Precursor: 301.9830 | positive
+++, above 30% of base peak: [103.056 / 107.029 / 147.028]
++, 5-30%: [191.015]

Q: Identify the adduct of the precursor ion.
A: [M+H-NH3]+
Q: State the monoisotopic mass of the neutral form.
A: 318.0015
Q: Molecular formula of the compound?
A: C11H12BrFN2O3
Q: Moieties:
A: amide; alcohol; benzene ring; aryl fluoride; aryl bromide
Q: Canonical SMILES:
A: Cc1c(Br)cc(F)cc1C(=O)NC(CO)C(N)=O
Q: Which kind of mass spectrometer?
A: Bruker timsTOF Pro 2
Q: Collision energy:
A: 60 eV
Q: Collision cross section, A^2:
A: 163.4
